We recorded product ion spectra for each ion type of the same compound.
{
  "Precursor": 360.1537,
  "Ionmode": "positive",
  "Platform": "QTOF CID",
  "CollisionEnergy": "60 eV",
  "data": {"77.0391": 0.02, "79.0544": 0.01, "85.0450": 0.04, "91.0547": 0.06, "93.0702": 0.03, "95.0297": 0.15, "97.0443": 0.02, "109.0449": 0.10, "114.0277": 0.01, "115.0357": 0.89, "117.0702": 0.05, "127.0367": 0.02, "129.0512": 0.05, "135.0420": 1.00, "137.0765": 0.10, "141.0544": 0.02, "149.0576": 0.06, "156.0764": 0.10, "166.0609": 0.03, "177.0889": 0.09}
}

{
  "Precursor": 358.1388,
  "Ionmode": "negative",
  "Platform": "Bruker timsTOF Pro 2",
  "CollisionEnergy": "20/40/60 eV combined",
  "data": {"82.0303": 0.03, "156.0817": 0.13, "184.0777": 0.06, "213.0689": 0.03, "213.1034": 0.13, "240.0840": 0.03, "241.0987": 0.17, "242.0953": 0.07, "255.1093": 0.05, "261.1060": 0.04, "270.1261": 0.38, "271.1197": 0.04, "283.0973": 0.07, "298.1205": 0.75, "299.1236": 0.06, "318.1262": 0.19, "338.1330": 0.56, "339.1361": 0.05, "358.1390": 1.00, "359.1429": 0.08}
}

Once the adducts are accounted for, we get 359.1464 from 360.1537 as [M+H]+; 359.1461 from 358.1388 as [M-H]-.
Proposed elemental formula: C16H20F3N3O3. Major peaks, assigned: from the [M+H]+ precursor, 177.0889 C9H12F3+, 156.0764 C6H10N3O2+, 137.0765 C9H10F+, 135.0420 C6H6F3+, 115.0357 C6H5F2+. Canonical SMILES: Cn1cc(NC(=O)C2C3CCC(CC3)C2C(F)(F)F)c(=O)n(C)c1=O.
